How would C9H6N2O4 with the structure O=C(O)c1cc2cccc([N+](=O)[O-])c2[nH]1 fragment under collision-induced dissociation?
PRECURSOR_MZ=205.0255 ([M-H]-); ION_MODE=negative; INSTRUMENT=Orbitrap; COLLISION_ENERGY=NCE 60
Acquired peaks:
161.0356		4 C8H5N2O2-
131.0372		100 C8H5NO-
118.0295		11
115.0424		33 C8H5N-
114.0345		92 C8H4N-
103.0423		6
91.0425		3
90.0343		5
45.9930		83 NO2-
